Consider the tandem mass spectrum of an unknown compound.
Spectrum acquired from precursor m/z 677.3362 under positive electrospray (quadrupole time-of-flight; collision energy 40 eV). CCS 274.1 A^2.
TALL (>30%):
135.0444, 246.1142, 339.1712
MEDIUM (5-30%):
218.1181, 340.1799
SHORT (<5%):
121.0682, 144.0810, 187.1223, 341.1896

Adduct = [2M+H]+
Formula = C20H22N2O3
Smiles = COc1cccc(C(=O)N2CCC(C(=O)Nc3ccccc3)CC2)c1
Name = 1-(3-methoxybenzoyl)-N-phenylpiperidine-4-carboxamide
